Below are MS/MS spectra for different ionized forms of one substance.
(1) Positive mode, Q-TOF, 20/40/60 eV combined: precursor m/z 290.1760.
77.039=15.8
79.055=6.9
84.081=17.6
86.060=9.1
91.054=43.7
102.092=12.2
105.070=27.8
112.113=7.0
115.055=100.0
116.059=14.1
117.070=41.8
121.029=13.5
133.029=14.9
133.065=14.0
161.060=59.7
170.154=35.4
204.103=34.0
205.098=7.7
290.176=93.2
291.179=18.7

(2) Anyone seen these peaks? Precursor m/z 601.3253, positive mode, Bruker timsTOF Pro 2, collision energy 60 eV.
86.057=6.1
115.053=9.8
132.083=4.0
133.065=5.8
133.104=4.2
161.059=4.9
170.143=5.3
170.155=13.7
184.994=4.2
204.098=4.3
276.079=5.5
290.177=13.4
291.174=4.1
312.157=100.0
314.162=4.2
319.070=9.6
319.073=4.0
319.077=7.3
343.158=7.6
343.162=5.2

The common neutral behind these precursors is 289.1687 from 290.1760 as [M+H]+, 289.1680 from 601.3253 as [2M+Na]+.
Formula: C17H23NO3
Fragments: from the [M+H]+ precursor, 204.103 C12H14NO2+; 161.060 C10H9O2+; 117.070 C9H9+; 115.055 C9H7+; 91.054 C7H7+
Smiles: CC1N(C(=O)c2ccccc2OC2CC2)CCOC1(C)C
Name: 4-(2-cyclopropoxybenzoyl)-2,2,3-trimethylmorpholine
